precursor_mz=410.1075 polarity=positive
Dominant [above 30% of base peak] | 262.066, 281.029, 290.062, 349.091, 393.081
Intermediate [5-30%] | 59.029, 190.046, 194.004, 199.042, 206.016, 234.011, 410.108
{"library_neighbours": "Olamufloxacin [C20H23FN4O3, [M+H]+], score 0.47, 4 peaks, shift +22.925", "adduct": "[M+H]+", "candidate_formulas": "C19H18ClF2N3O3 (-0.6 ppm), C13H24N5O4PS2 (-1.2 ppm), C12H25Cl2N3O8 (-4.0 ppm); 99 CHNOPSFCl formulas within 5 ppm", "formula": "C19H18ClF2N3O3", "fragments": "393.081 C19H16ClF2N2O3+, 349.091 C18H16ClF2N2O+, 281.029 C13H8ClF2N2O+, 59.029 C3H4F+", "class": "Quinolines and derivatives / Quinoline carboxylic acids", "smiles": "NC1CN(c2c(F)cc3c(=O)c(C(=O)O)cn(C4CC4F)c3c2Cl)CC12CC2", "name": "Sitafloxacin", "instrument": "Orbitrap ID-X", "collision_energy": "stepped or merged NCE 20/30/60"}
